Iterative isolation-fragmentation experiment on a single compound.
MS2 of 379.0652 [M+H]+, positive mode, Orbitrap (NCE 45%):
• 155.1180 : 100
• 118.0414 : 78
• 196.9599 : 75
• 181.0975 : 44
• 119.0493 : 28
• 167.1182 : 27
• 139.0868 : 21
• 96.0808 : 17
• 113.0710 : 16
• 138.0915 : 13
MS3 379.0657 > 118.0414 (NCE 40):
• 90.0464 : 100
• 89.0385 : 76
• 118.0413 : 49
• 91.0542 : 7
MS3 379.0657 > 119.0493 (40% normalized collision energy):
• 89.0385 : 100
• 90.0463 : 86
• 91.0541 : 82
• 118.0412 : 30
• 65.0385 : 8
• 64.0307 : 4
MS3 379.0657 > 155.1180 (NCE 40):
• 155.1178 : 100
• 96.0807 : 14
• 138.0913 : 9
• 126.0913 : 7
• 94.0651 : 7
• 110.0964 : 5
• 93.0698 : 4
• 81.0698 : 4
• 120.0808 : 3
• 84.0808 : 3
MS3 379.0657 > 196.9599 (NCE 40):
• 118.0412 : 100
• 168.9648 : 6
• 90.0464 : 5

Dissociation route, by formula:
C17H20BrN2O3+ -(C9H14BrN2O2)-> C8H6O+
C17H20BrN2O3+ -(C9H13BrN2O2)-> C8H7O+
C17H20BrN2O3+ -(C9H5BrO2)-> C8H15N2O+
C17H20BrN2O3+ -(C9H14N2O2)-> C8H6BrO+
1. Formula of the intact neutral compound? C17H19BrN2O3
2. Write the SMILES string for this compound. C(=O)(C1COc2ccc(Br)cc21)N1CCC2(CC1)CNC(=O)C2
